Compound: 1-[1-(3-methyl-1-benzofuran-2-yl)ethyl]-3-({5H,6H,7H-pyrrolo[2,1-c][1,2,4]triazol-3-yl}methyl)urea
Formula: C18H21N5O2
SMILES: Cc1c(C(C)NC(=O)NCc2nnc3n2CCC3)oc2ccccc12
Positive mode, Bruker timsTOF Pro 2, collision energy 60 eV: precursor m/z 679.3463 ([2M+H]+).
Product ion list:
dominant [> 30 %]: m/z 139.098 [C6H11N4+], 159.081 [C11H11O+]
intermediate [5–30 %]: m/z 122.072 [C6H8N3+], 165.077 [C7H9N4O+], 182.104 [C7H12N5O+], 340.176 [C18H22N5O2+]
Ion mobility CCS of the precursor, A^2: 248.1
